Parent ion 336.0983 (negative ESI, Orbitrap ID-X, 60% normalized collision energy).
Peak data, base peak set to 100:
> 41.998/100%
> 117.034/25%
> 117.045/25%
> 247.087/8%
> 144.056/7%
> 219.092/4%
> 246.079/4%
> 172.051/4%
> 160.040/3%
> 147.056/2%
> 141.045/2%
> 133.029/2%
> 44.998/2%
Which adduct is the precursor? [M+HCOO]-
Which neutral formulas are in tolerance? C9H17N5O4S (-0.1 ppm), C12H14ClN7 (+0.6 ppm), C9H14F5N3O2 (-1.8 ppm), C17H13N3O2 (-2.3 ppm), C10H18FN5S2 (+4.6 ppm); 16 CHNOPSFCl formulas within 5 ppm
Anyone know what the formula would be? C17H13N3O2
Fragmentation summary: 172.051 C9H6N3O-, 144.056 C8H6N3-, 117.045 C7H5N2-, 117.034 C8H5O-, 41.998 CNO-
Connectivity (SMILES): O=C(NCc1nc2ccccc2[nH]1)c1coc2ccccc12
